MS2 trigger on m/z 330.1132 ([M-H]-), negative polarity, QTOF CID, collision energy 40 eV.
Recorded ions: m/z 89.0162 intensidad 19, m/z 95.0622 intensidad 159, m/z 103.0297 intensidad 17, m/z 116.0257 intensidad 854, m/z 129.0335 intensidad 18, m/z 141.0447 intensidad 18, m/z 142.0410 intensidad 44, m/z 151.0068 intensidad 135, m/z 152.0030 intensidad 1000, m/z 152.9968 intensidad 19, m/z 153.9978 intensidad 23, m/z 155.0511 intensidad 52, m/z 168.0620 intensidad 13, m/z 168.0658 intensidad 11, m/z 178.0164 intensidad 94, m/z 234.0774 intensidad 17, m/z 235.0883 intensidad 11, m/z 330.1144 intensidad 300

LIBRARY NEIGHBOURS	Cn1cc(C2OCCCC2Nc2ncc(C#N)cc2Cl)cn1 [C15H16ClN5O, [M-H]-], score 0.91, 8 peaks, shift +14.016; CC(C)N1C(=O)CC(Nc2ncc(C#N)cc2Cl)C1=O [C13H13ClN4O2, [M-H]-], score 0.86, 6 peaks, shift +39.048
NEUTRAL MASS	331.1200
FORMULA	C16H18ClN5O
FRAGMENTS	152.0030 C6H3ClN3-, 116.0257 C6H2N3-, 95.0622 C5H7N2-
SMILES	Clc1cc(C#N)cnc1NC1CCCOC1c1cnn(CC)c1
